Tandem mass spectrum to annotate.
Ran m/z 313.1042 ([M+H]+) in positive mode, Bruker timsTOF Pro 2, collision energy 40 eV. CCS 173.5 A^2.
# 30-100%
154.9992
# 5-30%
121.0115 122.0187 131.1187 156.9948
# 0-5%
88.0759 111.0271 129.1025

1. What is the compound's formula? C14H20N2O2S2
2. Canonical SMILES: O=C(C1SCCc2sccc21)N1CCN(CCO)CC1
